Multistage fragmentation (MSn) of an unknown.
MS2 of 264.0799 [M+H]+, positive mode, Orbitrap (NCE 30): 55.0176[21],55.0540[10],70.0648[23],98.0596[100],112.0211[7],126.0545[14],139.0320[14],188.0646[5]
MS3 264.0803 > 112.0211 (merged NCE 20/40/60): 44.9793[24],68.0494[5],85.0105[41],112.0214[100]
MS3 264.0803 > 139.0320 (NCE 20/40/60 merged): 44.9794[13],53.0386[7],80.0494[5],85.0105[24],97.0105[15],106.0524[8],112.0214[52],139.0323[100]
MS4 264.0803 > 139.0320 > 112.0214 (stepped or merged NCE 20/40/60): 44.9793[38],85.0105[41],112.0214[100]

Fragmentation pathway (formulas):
C12H14N3O2S+ -(C6H7NO2)-> C6H7N2S+ -(CHN)-> C5H6NS+
1. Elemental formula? C12H13N3O2S
2. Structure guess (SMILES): Cc1ccsc1-c1noc(C2CCC(=O)NC2)n1
